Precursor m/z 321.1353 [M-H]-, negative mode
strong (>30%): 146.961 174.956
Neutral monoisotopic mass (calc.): 322.1430. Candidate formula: C18H18N4O2. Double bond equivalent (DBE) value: 12. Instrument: Orbitrap ID-X. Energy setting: stepped or merged NCE 20/30/60.
